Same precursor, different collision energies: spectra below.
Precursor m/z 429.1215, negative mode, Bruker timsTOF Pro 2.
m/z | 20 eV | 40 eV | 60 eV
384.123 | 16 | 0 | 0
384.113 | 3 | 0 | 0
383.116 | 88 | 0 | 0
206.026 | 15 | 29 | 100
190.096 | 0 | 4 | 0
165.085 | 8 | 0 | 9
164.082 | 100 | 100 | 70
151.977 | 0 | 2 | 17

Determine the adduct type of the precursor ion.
[M+HCOO]-
Peak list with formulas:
383.116 C17H18F3N4OS-; 164.082 C8H10N3O-; 151.977 C4HF3NS-
Molecular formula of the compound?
C17H19F3N4OS
Elucidated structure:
O=C(CN1CCCC(c2nc(C(F)(F)F)cs2)C1)NCc1cccnc1
